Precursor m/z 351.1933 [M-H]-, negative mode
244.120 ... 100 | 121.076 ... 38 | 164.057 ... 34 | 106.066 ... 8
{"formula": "C19H24N6O", "smiles": "Cc1ccccc1NC1(CNc2nc3c(cnn3C)c(=O)[nH]2)CCCC1", "name": "1-methyl-6-[({1-[(2-methylphenyl)amino]cyclopentyl}methyl)amino]-1H,4H,5H-pyrazolo[3,4-d]pyrimidin-4-one", "instrument": "Bruker timsTOF Pro 2", "collision_energy": "40 eV", "ccs": "211.0"}
